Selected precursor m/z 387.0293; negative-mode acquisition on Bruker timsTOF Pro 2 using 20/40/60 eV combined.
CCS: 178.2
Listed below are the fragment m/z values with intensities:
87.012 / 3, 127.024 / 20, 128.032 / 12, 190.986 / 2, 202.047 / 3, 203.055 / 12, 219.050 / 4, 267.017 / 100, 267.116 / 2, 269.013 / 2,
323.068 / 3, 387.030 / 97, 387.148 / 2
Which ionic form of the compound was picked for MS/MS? [M-H]-. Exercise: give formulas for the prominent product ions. 128.032 C6H4F2N-, 87.012 C6HN-. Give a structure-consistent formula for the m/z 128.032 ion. C6H4F2N-. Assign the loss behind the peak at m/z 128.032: C9H9NO4S2. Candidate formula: C15H14F2N2O4S2. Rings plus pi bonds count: 9. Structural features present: aniline nitrogen; sulfonamide; benzene ring; aryl fluoride. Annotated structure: c1cc(S(=O)(=O)Nc2cc(F)cc(F)c2)ccc1S(=O)(=O)NC1CC1. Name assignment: N1-cyclopropyl-N4-(3,5-difluorophenyl)benzene-1,4-disulfonamide.
